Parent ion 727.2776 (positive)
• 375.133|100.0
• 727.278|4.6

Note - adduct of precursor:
[2M+Na]+
What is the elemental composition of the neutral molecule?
C15H23F3N2O2S
Instrument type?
Bruker timsTOF Pro 2
Which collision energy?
20/40/60 eV combined
CCS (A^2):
259.0
